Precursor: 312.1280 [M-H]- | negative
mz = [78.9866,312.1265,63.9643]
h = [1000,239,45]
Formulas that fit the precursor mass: C15H21ClFN3O (-1.4 ppm), C15H23NO4S (+1.6 ppm), C10H18F3N5O3 (-2.9 ppm), C10H24ClN5O2S (+4.3 ppm); 33 CHNOPSFCl formulas within 10 ppm
Chemical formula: C15H23NO4S
Interpreted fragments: 78.9866 CH3O2S-; 63.9643 O2S-
How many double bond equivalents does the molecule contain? 5
What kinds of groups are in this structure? amide, sulfone, furan
Molecular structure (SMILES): CCc1oc(C(=O)NC2CCCCC2S(C)(=O)=O)cc1C
Which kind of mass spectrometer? Bruker timsTOF Pro 2
Which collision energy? 20 eV
CCS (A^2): 179.5
